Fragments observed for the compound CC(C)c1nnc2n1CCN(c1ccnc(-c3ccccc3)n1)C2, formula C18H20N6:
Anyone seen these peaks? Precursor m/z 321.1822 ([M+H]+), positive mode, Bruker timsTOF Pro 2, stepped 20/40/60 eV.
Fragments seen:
70.065 28
95.061 50 C5H7N2+
104.050 64
124.087 96 C6H10N3+
155.061 132 C10H7N2+
157.076 39 C10H9N2+
171.092 51
184.088 50 C11H10N3+
196.088 54 C12H10N3+
198.103 386 C12H12N3+
321.183 999 C18H21N6+
CCS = 179.3
